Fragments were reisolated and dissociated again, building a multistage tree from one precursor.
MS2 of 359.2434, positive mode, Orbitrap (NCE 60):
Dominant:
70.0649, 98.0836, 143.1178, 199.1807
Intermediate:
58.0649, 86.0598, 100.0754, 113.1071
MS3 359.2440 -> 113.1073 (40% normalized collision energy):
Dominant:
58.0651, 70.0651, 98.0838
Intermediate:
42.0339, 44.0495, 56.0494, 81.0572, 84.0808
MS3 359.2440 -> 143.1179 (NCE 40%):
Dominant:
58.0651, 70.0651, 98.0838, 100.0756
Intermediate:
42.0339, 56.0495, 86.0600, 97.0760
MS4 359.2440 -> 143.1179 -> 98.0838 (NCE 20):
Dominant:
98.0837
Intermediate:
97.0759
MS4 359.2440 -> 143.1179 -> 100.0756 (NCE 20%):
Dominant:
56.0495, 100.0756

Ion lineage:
C20H31N4O2+ -(C14H18N2O2)-> C6H13N2+
C20H31N4O2+ -(C13H16N2O)-> C7H15N2O+ -(C2H5O)-> C5H10N2+
C20H31N4O2+ -(C13H16N2O)-> C7H15N2O+ -(C2H5N)-> C5H10NO+
adduct: [M+H]+
formula: C20H30N4O2
smiles: Cc1ccc(-c2noc(CN3CCN(CC(O)C(C)(C)C)CC3)n2)cc1
